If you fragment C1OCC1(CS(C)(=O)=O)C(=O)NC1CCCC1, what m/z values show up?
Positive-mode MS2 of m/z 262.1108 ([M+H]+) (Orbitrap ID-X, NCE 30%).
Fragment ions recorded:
- +++ [> 30 %]: 69.0696	98.0961	133.0315
- ++ [5–30 %]: 71.0489	81.0002	97.0281
- + [≤ 5 %]: 62.9897	147.0107
